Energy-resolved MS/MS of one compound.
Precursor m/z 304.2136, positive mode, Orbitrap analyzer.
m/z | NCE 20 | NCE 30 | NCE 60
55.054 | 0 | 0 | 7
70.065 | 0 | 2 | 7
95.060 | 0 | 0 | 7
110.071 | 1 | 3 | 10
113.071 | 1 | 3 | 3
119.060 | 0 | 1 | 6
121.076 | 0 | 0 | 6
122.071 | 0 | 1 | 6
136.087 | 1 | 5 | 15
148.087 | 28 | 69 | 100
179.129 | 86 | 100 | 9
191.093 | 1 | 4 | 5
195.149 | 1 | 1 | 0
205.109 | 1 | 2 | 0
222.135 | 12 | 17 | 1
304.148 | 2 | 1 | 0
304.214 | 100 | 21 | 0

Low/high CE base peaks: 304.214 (C16H26N5O+) / 148.087 (C8H10N3+).
Precursor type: [M+H]+. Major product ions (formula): 222.135 C10H16N5O+; 179.129 C9H15N4+; 148.087 C8H10N3+; 136.087 C7H10N3+. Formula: C16H25N5O. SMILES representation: Cc1ccc(N2CC(N(C)C(=O)NC3CCCCC3)C2)nn1. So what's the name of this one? 1-cyclohexyl-3-methyl-3-[1-(6-methylpyridazin-3-yl)azetidin-3-yl]urea.
